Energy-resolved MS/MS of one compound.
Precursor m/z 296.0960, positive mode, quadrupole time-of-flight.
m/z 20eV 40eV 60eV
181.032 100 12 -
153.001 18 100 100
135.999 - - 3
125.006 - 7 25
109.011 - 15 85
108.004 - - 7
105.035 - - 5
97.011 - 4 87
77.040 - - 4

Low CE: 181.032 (C9H9O2S+) most intense. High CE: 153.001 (C7H5O2S+) most intense.
{"adduct": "[M+H]+", "formula": "C14H17NO4S", "smiles": "CCS(=O)c1ccccc1C(=O)NC1CC(C(=O)O)C1"}
